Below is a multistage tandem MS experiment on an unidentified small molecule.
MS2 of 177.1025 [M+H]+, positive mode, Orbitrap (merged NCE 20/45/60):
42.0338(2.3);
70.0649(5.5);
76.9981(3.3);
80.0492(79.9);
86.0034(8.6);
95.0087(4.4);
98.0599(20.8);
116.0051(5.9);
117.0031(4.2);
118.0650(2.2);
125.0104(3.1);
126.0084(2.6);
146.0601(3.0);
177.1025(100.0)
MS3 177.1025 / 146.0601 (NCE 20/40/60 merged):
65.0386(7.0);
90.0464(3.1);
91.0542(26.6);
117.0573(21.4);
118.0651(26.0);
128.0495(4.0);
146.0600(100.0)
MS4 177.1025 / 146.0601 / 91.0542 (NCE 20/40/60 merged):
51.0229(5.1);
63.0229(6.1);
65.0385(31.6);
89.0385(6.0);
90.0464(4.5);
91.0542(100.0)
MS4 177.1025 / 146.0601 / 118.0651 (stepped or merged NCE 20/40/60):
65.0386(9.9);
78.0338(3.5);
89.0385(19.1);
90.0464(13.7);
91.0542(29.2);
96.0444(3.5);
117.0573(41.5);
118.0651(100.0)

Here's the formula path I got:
C10H13N2O+, minus CH5N gives C9H8NO+, minus C2HNO gives C7H7+
C10H13N2O+, minus CH5N gives C9H8NO+, minus CO gives C8H8N+
Question: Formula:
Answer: C10H12N2O
Question: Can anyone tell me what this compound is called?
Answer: cotinine
Question: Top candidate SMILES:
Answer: CN1C(=O)CCC1c1cccnc1
